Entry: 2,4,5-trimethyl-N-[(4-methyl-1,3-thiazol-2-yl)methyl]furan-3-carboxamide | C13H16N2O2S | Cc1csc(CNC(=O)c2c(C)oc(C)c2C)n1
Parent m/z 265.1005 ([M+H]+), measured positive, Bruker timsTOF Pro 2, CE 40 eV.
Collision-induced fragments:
intense [above 30% of base peak]: 137.060 [C8H9O2+] | moderate [5-30%]: 95.050 [C6H7O+]	109.066 [C7H9O+] | faint [below 5%]: 81.071 [C6H9+]
CCS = 161.6
